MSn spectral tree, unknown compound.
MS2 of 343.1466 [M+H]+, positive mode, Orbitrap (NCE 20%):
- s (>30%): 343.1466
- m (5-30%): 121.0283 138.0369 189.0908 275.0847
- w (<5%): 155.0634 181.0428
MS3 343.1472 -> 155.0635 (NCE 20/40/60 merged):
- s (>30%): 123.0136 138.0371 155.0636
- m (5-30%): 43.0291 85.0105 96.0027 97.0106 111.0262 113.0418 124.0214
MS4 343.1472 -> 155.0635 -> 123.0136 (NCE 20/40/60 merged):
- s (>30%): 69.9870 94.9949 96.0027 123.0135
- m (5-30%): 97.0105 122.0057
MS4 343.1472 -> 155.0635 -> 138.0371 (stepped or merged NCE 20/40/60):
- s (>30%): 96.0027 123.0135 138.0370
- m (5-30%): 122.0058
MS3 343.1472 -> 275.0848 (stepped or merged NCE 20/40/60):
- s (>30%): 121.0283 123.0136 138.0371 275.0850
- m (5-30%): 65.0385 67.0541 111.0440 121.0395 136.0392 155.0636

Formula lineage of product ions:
C19H23N2O2S+ -(C12H12O2)-> C7H11N2S+ -(CH6N)-> C6H5NS+
C19H23N2O2S+ -(C12H12O2)-> C7H11N2S+ -(H3N)-> C7H8NS+
C19H23N2O2S+ -(C5H8)-> C14H15N2O2S+
Question: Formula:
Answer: C19H22N2O2S
Question: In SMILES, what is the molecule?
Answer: CCc1ccc(C=NNC(=O)c2ccc(OC3CCCC3)cc2)s1
